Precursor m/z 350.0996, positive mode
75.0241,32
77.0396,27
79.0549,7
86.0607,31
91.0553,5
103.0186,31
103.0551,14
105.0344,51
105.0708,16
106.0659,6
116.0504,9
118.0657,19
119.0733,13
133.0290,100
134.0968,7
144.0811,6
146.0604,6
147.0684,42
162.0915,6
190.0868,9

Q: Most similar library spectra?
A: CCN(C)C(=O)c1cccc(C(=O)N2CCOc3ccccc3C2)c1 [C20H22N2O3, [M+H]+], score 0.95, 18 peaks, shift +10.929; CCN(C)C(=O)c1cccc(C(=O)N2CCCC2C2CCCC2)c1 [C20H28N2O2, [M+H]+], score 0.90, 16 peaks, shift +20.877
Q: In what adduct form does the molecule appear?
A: [M+H]+
Q: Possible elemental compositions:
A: C8H12F5N7O3 (+0.4 ppm), C14H13F2N7S (+0.6 ppm), C9H21Cl2N5O5 (+1.0 ppm), C16H19N3O2S2 (+1.3 ppm), C15H21ClFNO3S (+2.4 ppm); 95 CHNOPSFCl formulas within 10 ppm
Q: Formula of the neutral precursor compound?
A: C16H19N3O2S2
Q: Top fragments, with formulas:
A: 147.0684 C9H9NO+; 133.0290 C8H5O2+; 118.0657 C8H8N+; 105.0344 C7H5O+; 103.0186 C7H3O+; 86.0607 C4H8NO+; 77.0396 C6H5+; 75.0241 C6H3+
Q: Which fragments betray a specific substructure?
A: 105.0344 = benzoyl, 77.0396 = phenyl
Q: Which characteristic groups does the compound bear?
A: amide, thioether, benzene ring, thiazole
Q: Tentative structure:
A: CCN(C)C(=O)c1cccc(C(=O)Nc2nc(C)c(SC)s2)c1
Q: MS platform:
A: Bruker timsTOF Pro 2
Q: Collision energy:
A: 60 eV
Q: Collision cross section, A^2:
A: 191.5
